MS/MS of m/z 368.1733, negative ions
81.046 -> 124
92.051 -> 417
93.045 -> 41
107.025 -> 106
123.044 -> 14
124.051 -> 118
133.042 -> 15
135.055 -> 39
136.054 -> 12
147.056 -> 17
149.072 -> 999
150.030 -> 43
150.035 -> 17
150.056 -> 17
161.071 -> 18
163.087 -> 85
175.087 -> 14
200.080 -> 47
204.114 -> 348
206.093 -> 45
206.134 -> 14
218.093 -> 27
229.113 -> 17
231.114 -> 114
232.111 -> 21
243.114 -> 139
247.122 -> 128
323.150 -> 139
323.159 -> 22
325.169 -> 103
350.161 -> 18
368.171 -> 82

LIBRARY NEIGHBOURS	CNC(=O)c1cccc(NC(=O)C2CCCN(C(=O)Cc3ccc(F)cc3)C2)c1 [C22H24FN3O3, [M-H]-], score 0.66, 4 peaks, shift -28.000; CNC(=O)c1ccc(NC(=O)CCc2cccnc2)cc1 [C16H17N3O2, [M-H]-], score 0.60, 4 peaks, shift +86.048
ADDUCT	[M-H]-
FORMULA	C19H23N5O3
SMILES	O=C(N)c1cc(NC(=O)C2CCCN(CC(=O)Nc3ccccc3)C2)c[nH]1
NAME	N-(5-carbamoyl-1H-pyrrol-3-yl)-1-[(phenylcarbamoyl)methyl]piperidine-3-carboxamide
INSTRUMENT	Bruker timsTOF Pro 2
COLLISION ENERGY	40 eV
CCS	191.8
